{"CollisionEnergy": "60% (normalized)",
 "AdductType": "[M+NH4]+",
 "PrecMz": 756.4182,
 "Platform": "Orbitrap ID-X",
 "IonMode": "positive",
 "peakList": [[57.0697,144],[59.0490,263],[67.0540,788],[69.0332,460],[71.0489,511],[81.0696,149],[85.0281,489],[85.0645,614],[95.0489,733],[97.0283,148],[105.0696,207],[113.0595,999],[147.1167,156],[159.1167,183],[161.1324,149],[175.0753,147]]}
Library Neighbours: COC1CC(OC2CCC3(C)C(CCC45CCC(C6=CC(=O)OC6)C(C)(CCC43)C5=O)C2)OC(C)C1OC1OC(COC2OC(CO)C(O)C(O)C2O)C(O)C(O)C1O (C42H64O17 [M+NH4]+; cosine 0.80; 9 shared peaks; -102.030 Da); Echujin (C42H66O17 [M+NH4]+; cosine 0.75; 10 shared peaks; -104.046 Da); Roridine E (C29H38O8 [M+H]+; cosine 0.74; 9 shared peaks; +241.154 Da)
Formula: C38H58O14
Fragments: 113.0595 C6H9O2+; 95.0489 C6H7O+; 67.0540 C5H7+
Class: Lipids and lipid-like molecules > Steroids and steroid derivatives > Steroid lactones
Np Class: Terpenoids / Steroids / Cardenolides
Groups: ester, lactone, alcohol, methoxy, glycoside, steroid-type tetracycle
Smiles: COC1CC(OC2CCC3(C)C(CCC4C3CCC3(C)C(C5=CC(=O)OC5)C(OC(C)=O)CC43O)C2)OC(C)C1OC1OC(CO)C(O)C(O)C1O
Name: Urechitoxin
Main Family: Apocynaceae
